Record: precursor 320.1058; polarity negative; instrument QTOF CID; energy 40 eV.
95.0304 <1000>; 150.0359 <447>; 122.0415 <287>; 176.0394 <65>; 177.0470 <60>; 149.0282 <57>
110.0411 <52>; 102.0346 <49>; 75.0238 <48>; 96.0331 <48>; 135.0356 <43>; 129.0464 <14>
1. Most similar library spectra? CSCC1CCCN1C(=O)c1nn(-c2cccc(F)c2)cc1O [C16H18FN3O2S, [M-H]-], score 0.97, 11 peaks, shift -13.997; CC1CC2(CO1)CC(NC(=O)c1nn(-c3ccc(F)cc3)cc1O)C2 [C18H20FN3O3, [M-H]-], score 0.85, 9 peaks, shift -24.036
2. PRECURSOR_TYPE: [M-H]-
3. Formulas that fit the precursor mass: C15H16FN3O4 (+1.8 ppm), C10H17ClFN7O2 (+4.5 ppm), C12H20FN3O4S (-8.7 ppm), C9H21ClFN3O6 (+8.7 ppm), C10H14F3N7O2 (-9.4 ppm); 51 CHNOPSFCl formulas within 10 ppm
4. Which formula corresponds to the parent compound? C15H16FN3O4
5. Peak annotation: 177.0470 C9H6FN2O-, 176.0394 C9H5FN2O-, 95.0304 C6H4F-, 75.0238 C6H3-
6. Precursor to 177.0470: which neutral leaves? C6H9NO3
7. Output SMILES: O=C(c1nn(-c2cccc(F)c2)cc1O)N1CC(O)CC1CO
